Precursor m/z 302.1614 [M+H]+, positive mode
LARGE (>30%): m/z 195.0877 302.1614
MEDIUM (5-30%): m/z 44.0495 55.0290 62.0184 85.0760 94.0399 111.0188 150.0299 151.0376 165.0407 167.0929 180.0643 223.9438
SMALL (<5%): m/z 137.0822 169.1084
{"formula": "C15H19N5O2", "fragments": "195.0877 C8H11N4O2+; 180.0643 C7H8N4O2+; 151.0376 C6H5N3O2+; 150.0299 C6H4N3O2+; 94.0399 C4H4N3+", "smiles": "COc1ncc(NC(=O)Nc2cccc(C)c2)c(N(C)C)n1", "instrument": "Orbitrap ID-X, MSn scans merged into one pseudo-MS2", "collision_energy": "stepped or merged NCE 20/30/40/60"}
